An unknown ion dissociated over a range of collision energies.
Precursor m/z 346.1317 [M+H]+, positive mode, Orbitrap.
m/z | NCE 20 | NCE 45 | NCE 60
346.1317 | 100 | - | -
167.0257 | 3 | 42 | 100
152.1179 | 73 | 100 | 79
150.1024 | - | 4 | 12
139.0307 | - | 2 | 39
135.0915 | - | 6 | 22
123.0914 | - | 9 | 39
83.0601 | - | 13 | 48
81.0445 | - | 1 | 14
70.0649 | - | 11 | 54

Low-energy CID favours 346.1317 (C18H21ClN3O2+), whereas high-energy CID favours 167.0257 (C9H8ClO+).
Formula	C18H20ClN3O2
Smiles	O=C(Cc1cc(Cl)cc2c1OCC2)N1CCCC(c2ccn[nH]2)C1
